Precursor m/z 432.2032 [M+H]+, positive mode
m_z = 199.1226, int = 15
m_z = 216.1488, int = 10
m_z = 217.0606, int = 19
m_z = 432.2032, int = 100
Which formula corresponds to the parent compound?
C24H25N5O3
Write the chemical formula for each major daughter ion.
217.0606 C11H9N2O3+; 216.1488 C13H18N3+; 199.1226 C13H15N2+
What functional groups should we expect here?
amide; lactam; tertiary amine; nitrile; benzene ring; piperidine
What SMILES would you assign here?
c1ccc2c(c1)C(=O)NC(CC(=O)NC1CCN(Cc3ccc(C#N)cc3)CC1)C(=O)N2
Instrument:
Orbitrap ID-X
CE:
20% (normalized)
